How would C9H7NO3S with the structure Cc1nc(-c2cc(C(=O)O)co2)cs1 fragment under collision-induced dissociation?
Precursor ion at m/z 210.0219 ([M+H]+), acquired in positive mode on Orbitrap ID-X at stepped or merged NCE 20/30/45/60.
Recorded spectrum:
#Mass Abundance
44.9792 6.7
53.0384 8.7
94.9948 21.2
97.0106 35.8
122.9899 7.5
136.0216 13.0
137.0294 6.3
150.9849 8.2
164.0164 5.9
166.0321 5.7
192.0113 20.8
210.0218 100.0
